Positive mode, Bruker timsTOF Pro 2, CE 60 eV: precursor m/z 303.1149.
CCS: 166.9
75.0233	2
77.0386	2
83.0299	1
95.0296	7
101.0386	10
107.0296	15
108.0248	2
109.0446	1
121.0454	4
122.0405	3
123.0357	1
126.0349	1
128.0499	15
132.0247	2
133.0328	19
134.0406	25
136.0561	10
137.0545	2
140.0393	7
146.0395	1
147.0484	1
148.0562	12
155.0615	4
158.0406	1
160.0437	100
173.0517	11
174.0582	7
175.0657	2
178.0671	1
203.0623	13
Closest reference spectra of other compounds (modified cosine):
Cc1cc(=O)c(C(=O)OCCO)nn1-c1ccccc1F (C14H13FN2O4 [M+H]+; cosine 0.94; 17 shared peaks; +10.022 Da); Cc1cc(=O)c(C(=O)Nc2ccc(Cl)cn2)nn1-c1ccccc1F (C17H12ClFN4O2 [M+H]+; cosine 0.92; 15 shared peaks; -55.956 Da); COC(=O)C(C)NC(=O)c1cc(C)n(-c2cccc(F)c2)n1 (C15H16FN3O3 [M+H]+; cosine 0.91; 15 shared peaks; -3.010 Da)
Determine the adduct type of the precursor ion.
[M+H]+
Formula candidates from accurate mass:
C16H15FN2O3 (+3.2 ppm), C14H17F3N2S (+3.9 ppm), C8H20ClFN6OS (-5.2 ppm); 51 CHNOPSFCl formulas within 10 ppm
Formula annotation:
C16H15FN2O3
Sum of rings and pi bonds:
10
Structure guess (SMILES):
n1(-c2ccccc2F)nc(C(=O)OCC2CC2)c(=O)cc1C
Assigned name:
cyclopropylmethyl 1-(2-fluorophenyl)-6-methyl-4-oxo-1,4-dihydropyridazine-3-carboxylate
